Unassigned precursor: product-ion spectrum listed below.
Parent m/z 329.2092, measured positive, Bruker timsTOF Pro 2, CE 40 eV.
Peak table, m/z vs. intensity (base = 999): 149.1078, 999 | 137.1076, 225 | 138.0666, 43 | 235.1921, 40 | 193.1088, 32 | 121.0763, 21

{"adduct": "[M+H]+", "formula": "C17H24N6O", "groups": "amide; tertiary amine; piperazine; imidazole; pyrazole", "smiles": "c1(C(=O)N2CCN(Cc3c(C)nc4n3CCCC4)CC2)cc[nH]n1", "name": "1-({2-methyl-5H,6H,7H,8H-imidazo[1,2-a]pyridin-3-yl}methyl)-4-(1H-pyrazole-3-carbonyl)piperazine"}
